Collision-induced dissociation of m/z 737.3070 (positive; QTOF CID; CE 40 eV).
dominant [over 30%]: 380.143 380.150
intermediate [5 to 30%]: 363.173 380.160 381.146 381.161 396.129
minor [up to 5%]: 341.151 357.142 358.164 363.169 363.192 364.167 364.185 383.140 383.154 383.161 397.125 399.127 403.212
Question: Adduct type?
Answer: [2M+Na]+
Question: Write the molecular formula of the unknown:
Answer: C18H20FN5O2
Question: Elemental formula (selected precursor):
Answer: C36H40F2N10NaO4+
